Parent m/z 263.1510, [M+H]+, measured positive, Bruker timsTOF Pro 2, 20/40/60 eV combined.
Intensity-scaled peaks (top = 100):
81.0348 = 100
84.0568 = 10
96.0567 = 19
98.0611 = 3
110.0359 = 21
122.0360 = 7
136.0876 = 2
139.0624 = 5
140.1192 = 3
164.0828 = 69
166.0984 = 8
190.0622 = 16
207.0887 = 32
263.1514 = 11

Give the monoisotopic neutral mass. 262.1430
Formula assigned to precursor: C13H19N4O2+
Fragment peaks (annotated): 207.0887 C9H11N4O2+; 164.0828 C8H10N3O+; 81.0348 C5H5O+
Fragment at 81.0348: C5H5O+
Neutral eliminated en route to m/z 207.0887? C4H8
Chemical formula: C13H18N4O2
What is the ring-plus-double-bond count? 7
Functional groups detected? urea, furan, pyrazole
Please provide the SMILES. CCC(C)n1nccc1NC(=O)NCc1ccoc1
